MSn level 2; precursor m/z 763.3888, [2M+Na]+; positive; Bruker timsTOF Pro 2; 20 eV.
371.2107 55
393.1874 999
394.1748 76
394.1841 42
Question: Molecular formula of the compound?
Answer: C18H25F3N4O
Question: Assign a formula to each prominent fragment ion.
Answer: 393.1874 C18H25F3N4NaO+
